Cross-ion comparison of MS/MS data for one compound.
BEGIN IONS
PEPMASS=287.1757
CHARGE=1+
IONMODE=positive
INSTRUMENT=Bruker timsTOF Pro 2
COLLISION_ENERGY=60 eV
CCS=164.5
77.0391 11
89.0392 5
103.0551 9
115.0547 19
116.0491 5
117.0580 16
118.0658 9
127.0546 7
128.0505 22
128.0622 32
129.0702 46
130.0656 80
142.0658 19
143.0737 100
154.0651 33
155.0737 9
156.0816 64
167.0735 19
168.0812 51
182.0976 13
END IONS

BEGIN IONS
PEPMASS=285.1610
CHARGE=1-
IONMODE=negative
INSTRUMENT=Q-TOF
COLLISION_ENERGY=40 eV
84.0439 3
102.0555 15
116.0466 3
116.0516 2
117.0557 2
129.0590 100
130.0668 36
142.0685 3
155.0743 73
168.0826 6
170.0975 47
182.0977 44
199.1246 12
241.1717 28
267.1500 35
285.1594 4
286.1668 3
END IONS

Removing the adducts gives 286.1684 from 287.1757 as [M+H]+, 286.1683 from 285.1610 as [M-H]-.
Question: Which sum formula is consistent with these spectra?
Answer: C17H22N2O2
Question: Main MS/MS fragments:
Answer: from the [M-H]- precursor, 182.0977 C13H12N-, 170.0975 C12H12N-, 155.0743 C11H9N-, 130.0668 C9H8N-, 129.0590 C9H7N-
Question: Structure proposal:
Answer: O=C(O)CCCN1CCCCC1c1cc2ccccc2[nH]1
